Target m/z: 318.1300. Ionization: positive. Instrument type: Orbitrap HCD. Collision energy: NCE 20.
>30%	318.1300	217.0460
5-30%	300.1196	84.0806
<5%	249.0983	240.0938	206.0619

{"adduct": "[M+H]+", "formula": "C18H17F2NO2", "groups": "amide, alcohol, benzene ring, piperidine, aryl fluoride", "smiles": "O=C(c1cccc(-c2c(F)cccc2F)c1)N1CCCC(O)C1"}
